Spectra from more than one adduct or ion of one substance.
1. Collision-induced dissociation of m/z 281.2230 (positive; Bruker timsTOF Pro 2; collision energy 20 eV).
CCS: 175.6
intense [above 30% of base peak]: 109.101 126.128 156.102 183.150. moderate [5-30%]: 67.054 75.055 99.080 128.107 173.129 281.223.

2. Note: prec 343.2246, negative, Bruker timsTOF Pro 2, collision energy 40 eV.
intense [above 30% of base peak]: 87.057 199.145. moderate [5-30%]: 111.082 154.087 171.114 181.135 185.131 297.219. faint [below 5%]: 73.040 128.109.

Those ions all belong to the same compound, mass 298.2263 from 281.2230 as [M+H-H2O]+, 298.2264 from 343.2246 as [M+HCOO]-.
1. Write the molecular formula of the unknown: C16H30N2O3
2. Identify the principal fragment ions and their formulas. from the [M+HCOO]- precursor, 297.219 C16H29N2O3-, 199.145 C10H19N2O2-, 181.135 C10H17N2O-, 171.114 C8H15N2O2-, 87.057 C3H7N2O-
3. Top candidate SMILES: C1CCCCCC1(O)CNC(=O)CNC(=O)CCC(C)C
